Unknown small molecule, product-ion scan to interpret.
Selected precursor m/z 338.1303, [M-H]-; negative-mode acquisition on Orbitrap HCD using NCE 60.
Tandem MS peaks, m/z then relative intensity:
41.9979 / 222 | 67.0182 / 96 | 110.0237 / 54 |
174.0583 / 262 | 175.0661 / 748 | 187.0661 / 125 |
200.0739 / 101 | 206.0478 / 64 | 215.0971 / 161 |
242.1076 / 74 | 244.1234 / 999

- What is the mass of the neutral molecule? 339.1383
- Which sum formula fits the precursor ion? C19H17FN3O2-
- Major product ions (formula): 244.1234 C14H15FN3-, 175.0661 C10H8FN2-, 174.0583 C10H7FN2-
- Fragment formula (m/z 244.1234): C14H15FN3-
- Single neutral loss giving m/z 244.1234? C5H2O2
- Motif-indicating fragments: 41.9979 = cyanate
- Formula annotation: C19H18FN3O2
- What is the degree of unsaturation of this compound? 12
- What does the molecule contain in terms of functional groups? amide, benzene ring, piperidine, furan, pyrazole, aryl fluoride
- What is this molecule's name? 3-[3-(4-FLUOROPHENYL)-1H-PYRAZOL-5-YL]-1-(FURAN-3-CARBONYL)PIPERIDINE
- Structure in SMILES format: O=C(c1ccoc1)N1CCCC(c2cc(-c3ccc(F)cc3)n[nH]2)C1
